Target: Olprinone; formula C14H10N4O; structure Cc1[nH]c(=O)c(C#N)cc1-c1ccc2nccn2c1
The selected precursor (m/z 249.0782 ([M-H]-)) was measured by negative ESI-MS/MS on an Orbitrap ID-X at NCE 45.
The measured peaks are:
above 30% of base peak: m/z 206.0719 249.0778
5-30%: m/z 41.9983 65.9983 67.0299 93.0456 155.0612 156.0327 169.0404 181.0406 182.0483 194.0482 195.0561 208.0512 221.0592 222.0670 247.0622
